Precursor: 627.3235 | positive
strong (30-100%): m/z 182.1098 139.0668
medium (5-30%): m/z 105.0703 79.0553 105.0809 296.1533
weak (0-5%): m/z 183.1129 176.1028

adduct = [2M+H]+
formula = C18H20FN3O
fragments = 139.0668 C7H8FN2+, 105.0703 C8H9+
groups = amide, benzene ring, pyridine, piperazine, aryl fluoride
smiles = O=C(CCc1ccccc1)N1CCN(c2ncccc2F)CC1
name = 1-[4-(3-fluoropyridin-2-yl)piperazin-1-yl]-3-phenylpropan-1-one
instrument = Bruker timsTOF Pro 2
collision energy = 60 eV
ccs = 254.3
